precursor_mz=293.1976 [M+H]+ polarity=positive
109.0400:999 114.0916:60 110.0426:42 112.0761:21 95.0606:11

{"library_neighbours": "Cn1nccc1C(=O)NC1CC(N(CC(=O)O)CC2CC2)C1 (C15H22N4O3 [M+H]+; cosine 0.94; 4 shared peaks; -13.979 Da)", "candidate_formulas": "C15H24N4O2 (+1.4 ppm), C10H25ClN8 (+4.3 ppm), C13H29N2O3P (-4.3 ppm), C8H21FN10O (+6.6 ppm); 10 CHNOPSFCl formulas within 10 ppm", "formula": "C15H24N4O2", "fragments": "114.0916 C6H12NO+; 109.0400 C5H5N2O+", "smiles": "CN1CCOC(CN(CC2CC2)C(=O)c2cnn(C)c2)C1", "instrument": "Bruker timsTOF Pro 2", "collision_energy": "40 eV", "ccs": "169.4"}
